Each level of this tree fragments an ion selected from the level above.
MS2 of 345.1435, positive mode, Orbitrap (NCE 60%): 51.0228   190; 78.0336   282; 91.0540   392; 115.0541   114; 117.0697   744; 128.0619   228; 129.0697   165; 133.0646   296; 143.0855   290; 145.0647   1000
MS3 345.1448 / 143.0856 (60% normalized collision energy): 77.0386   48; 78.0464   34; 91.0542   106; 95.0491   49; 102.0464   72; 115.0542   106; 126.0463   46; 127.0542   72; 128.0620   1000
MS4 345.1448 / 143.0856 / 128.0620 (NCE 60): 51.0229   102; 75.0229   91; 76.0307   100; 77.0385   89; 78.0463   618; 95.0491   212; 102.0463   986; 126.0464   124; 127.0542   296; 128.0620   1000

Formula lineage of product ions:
C18H21N2O5+, minus C7H10N2O5 gives C11H11+, minus CH3 gives C10H8+
ADDUCT	[M+NH4]+
FORMULA	C18H17NO5
CLASS	Nitrobenzenes
SMILES	O=C1OC(COc2ccccc2[N+](=O)[O-])CC1Cc1ccccc1
NAME	3BDO
